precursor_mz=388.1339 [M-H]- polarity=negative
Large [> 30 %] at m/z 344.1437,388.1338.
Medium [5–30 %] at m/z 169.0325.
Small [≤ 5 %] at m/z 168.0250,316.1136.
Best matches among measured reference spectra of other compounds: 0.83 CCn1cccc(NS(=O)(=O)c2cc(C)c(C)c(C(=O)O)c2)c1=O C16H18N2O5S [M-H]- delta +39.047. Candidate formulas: C19H23N3O4S (+0.6 ppm), C10H24ClN7O7 (-3.6 ppm), C11H21F6N3O5 (+6.8 ppm); 111 CHNOPSFCl formulas within 10 ppm. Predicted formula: C19H23N3O4S. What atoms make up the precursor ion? C19H22N3O4S-. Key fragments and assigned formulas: 344.1437 C18H22N3O2S-, 169.0325 C8H9O2S-. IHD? 10. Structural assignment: Cc1ccc(S(=O)(=O)N2CCN(Cc3ncccc3C(=O)O)CC2)cc1C. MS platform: Bruker timsTOF Pro 2. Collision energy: 20 eV. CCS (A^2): 206.2.
